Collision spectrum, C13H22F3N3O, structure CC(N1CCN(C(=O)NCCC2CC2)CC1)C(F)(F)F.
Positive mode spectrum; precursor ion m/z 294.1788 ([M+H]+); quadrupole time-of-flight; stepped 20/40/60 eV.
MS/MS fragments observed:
183.1109 100 C7H14F3N2+
294.1793 65 C13H23F3N3O+
209.0901 38 C8H12F3N2O+
140.0684 33 C5H9F3N+
167.0794 14 C6H10F3N2+
120.0621 9 C5H8F2N+
85.0761 5 C4H9N2+
77.0199 4 C3H3F2+
181.0949 4 C7H12F3N2+
238.1162 4 C9H15F3N3O+
112.0634 4 C5H8N2O+
70.0290 3 C3H4NO+
152.0687 2 C6H9F3N+
87.0919 2 C4H11N2+
Collision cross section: 166.2
